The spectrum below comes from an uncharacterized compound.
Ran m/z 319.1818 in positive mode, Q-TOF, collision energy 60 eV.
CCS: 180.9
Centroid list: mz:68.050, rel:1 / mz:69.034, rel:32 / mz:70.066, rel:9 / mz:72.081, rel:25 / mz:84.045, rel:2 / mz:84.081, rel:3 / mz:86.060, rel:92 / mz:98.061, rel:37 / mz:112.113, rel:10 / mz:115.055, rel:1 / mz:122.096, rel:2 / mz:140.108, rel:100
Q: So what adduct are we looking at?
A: [M+H]+
Q: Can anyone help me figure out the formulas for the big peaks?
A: 140.108 C8H14NO+, 98.061 C5H8NO+, 86.060 C4H8NO+, 72.081 C4H10N+, 69.034 C4H5O+
Q: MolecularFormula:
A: C18H23FN2O2
Q: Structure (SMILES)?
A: c1cc(C2CC2NC(=O)C(C(C)C)N2CCCC2=O)ccc1F
Q: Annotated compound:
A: N-[2-(4-fluorophenyl)cyclopropyl]-3-methyl-2-(2-oxopyrrolidin-1-yl)butanamide
